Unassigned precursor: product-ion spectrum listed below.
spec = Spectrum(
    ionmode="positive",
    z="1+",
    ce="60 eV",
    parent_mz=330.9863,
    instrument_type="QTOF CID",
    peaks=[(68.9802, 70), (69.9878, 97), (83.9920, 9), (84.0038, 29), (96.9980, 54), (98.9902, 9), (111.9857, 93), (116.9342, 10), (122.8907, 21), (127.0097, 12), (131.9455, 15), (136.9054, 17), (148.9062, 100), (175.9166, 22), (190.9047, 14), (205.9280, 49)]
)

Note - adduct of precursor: [M+H]+
Monoisotopic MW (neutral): 329.9786
Precursor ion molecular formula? C10H12BrN4O2S+
Write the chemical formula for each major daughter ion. 205.9280 C5H5BrNOS+; 175.9166 C4H3BrNS+; 111.9857 C4H2NOS+; 96.9980 C4H3NS+; 83.9920 C3H2NS+
State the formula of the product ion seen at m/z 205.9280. C5H5BrNOS+
Which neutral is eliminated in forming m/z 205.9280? C5H7N3O
Q: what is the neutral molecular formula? C10H11BrN4O2S
Double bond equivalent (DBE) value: 7
Can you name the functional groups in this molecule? methoxy; aniline nitrogen; aryl bromide
Which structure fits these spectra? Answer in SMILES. COc1nsc(CNc2nnc(C3CC3)o2)c1Br
